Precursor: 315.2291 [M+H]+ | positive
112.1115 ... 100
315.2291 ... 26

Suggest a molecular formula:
C17H26N6
Deduce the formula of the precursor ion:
C17H27N6+
Structure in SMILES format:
Cc1cc(N2CCCC2)n2nc(CN3CCCCC3C)nc2n1
Proposed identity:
2-METHYL-1-{[5-METHYL-7-(PYRROLIDIN-1-YL)-[1,2,4]TRIAZOLO[1,5-A]PYRIMIDIN-2-YL]METHYL}PIPERIDINE
Which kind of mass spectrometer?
Orbitrap ID-X
Which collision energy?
30% (normalized)
